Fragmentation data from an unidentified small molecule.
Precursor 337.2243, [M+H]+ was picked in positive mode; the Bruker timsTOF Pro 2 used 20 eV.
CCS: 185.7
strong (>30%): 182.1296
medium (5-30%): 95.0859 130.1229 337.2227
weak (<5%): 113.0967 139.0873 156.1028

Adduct [M+H]+ -> M = 337.2243 - 1.0073 = 336.2170 Da
Neutral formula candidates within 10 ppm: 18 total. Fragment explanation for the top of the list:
C10H28N10OS +0.6 ppm, 100%
C14H29FN4O4 -0.8 ppm, 100%
C17H28N4O3 +2.6 ppm, 100%
C11H29N8O2P +5.7 ppm, 100%
Equal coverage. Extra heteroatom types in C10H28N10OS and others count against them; C17H28N4O3 stands (+2.6 ppm, RDBE 6).
Formulas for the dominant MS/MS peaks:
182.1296 C9H16N3O+, loss of C8H13NO2
139.0873 C7H11N2O+, loss of C10H18N2O2
130.1229 C7H16NO+, loss of C10H13N3O2
95.0859 C7H11+, loss of C10H18N4O3
Fragment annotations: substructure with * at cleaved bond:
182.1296 *NC(C)c1nc(C2CCCC2)no1
139.0873 *c1nc(C2CCCC2)no1
130.1229 *NC1CCCCC1CO
95.0859 *CC1CCCCC1*
Conclusion: 3-[1-(3-cyclopentyl-1,2,4-oxadiazol-5-yl)ethyl]-1-[2-(hydroxymethyl)cyclohexyl]urea, C17H28N4O3, CC(NC(=O)NC1CCCCC1CO)c1nc(C2CCCC2)no1.
